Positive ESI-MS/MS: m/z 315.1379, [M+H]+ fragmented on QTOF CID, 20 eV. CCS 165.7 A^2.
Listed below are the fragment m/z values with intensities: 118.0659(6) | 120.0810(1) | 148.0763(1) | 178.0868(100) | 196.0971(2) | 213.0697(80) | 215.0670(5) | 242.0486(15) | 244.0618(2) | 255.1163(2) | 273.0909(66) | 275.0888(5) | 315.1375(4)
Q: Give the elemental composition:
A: C14H22N2O4S
Q: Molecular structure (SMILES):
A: COC(=O)CNc1cc(S(=O)(=O)N(C)C(C)C)ccc1C
Q: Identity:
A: methyl 2-({2-methyl-5-[methyl(propan-2-yl)sulfamoyl]phenyl}amino)acetate
